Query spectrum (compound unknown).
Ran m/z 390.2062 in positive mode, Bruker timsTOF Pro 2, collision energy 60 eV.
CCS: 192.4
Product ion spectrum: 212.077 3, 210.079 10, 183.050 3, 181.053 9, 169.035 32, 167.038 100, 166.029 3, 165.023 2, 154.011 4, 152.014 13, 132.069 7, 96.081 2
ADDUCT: [M+H]+
FORMULA: C20H28ClN5O
NAME: rac-5-chloro-2-(1-{[(2R,3S)-2-(1-ethyl-1H-pyrazol-5-yl)oxan-3-yl]methyl}piperidin-4-yl)pyrimidine
SMILES: CCn1nccc1C1OCCCC1CN1CCC(c2ncc(Cl)cn2)CC1
